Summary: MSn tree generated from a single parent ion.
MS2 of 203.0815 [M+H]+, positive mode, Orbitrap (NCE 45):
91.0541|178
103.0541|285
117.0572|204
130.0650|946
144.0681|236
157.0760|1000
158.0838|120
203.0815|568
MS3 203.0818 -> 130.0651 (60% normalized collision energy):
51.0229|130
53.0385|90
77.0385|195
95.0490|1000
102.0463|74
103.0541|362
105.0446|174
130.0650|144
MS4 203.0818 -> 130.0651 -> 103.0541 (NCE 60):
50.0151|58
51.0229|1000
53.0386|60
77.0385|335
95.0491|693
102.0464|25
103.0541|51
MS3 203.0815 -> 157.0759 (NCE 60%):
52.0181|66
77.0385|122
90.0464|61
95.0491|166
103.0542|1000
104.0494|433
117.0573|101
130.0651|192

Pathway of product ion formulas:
C11H11N2O2+ -(CH2O2)-> C10H9N2+
Formula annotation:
C11H10N2O2
Suggested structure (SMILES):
c1cccc(-c2cncn2CC(=O)O)c1
